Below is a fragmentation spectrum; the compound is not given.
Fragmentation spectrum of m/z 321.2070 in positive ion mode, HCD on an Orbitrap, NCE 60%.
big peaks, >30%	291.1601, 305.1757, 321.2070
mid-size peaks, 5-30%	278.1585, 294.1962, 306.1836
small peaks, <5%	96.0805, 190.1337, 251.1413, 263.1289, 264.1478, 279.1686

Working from [M+H]+: M = 321.2070 - 1.0073 = 320.1997 Da.
Accurate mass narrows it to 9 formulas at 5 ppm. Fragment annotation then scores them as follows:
C10H22F2N10 +0.1 ppm, 89%
C16H29FO5 -0.6 ppm, 80%
C12H28N6O2S +0.9 ppm, 86%
C20H24N4 -1.2 ppm, 89%
Tied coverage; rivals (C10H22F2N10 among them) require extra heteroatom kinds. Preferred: C20H24N4, -1.2 ppm, RDBE 11.
Main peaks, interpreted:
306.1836 C19H22N4+, loss of a methyl radical (CH3)
305.1757 C19H21N4+, loss of CH4
291.1601 C18H19N4+, loss of C2H6
251.1413 C16H17N3+, loss of C4H8N
In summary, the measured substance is c1nn2c(N3CCCC3)cc(C(C)(C)C)nc2c1-c1ccccc1, of composition C20H24N4.
